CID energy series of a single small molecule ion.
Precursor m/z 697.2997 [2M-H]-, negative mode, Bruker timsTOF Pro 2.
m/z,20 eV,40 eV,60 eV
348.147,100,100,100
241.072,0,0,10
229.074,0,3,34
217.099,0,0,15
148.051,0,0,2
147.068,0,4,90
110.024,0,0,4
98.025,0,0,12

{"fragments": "348.147 C19H18N5O2-, 241.072 C12H9N4O2-, 229.074 C11H9N4O2-, 217.099 C12H13N2O2-, 147.068 C7H7N4-, 98.025 C4H4NO2-", "formula": "C19H19N5O2", "smiles": "O=C(NCc1nc2cccnc2[nH]1)C1CC(=O)N(Cc2ccccc2)C1"}
